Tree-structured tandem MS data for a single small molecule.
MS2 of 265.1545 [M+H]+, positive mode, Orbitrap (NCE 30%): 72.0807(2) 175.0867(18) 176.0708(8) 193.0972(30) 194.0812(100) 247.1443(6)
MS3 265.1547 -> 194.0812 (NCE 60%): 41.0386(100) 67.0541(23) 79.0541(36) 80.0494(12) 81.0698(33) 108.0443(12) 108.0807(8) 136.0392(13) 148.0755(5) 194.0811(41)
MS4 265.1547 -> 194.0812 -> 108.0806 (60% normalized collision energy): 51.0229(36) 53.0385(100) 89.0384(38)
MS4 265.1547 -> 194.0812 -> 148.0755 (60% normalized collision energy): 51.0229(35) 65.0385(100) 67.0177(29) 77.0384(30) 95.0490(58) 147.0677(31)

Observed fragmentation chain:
C14H21N2O3+ -(C4H9N)-> C10H12NO3+ -(C3H2O3)-> C7H10N+
C14H21N2O3+ -(C4H9N)-> C10H12NO3+ -(CH2O2)-> C9H10NO+
Q: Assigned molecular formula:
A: C14H20N2O3
Q: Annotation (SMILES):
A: Cc1cc(=O)c(C(=O)NC(C)(C)CO)cn1C1CC1
